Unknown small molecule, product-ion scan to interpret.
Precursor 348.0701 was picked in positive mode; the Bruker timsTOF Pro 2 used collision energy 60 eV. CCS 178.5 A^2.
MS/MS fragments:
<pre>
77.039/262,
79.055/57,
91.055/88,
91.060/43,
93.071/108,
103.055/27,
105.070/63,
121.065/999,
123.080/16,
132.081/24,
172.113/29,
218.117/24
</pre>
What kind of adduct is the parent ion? [M+Na]+. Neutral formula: C15H19NO3S2. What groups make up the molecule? sulfonamide, benzene ring, thiophene. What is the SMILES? Cc1ccc(CNS(=O)(=O)c2ccsc2)c(OC(C)C)c1.
